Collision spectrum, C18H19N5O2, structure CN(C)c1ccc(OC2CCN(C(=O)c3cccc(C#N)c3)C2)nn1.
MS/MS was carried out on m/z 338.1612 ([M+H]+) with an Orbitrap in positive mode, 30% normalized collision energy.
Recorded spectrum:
S >30%: 130.0284 [C8H4NO+]; 140.0815 [C6H10N3O+]
M 5-30%: 199.0865 [C12H11N2O+]; 338.1617 [C18H20N5O2+]
W <5%: 192.1129 [C10H14N3O+]
